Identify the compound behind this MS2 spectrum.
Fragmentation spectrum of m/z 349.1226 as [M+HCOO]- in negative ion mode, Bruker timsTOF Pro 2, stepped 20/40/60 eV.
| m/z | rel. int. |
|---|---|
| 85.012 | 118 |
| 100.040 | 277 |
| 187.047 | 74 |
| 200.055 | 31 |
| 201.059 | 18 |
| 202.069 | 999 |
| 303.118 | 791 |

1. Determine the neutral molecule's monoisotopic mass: 304.1245
2. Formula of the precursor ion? C17H21N2O4S-
3. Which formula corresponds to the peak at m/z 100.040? C4H6NO2-
4. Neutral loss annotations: CH2O2 (formic acid from the adduct) to 303.118
5. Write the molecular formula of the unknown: C16H20N2O2S
6. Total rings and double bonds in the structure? 8
7. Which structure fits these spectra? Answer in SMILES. Cc1ccc(-c2nc(C)sc2CC(=O)NC(C)CO)cc1
